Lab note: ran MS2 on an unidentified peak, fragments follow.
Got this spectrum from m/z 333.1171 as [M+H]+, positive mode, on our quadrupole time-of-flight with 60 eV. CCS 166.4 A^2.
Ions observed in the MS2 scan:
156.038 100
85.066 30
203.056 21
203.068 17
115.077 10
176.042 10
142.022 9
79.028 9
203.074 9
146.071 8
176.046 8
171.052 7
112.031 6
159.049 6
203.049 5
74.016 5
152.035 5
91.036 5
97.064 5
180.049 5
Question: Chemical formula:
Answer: C13H15F3N4O3
Question: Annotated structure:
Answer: c1(-c2cn(C)nc2C(F)(F)F)noc(C2(OC)CCOCC2)n1
Question: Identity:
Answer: 5-(4-methoxyoxan-4-yl)-3-[1-methyl-3-(trifluoromethyl)-1H-pyrazol-4-yl]-1,2,4-oxadiazole
